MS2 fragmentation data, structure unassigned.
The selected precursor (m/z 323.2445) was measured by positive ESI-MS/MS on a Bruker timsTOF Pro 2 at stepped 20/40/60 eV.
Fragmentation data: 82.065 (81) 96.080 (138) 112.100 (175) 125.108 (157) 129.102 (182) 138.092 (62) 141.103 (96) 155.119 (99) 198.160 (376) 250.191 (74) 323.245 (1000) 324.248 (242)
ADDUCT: [M+H]+
NEUTRAL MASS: 322.2369
FORMULA: C17H30N4O2
RDBE: 5
SMILES: CN(C)C(=O)CN1CCCN(Cc2ncc(C(C)(C)C)o2)CC1
NAME: 2-{4-[(5-tert-butyl-1,3-oxazol-2-yl)methyl]-1,4-diazepan-1-yl}-N,N-dimethylacetamide
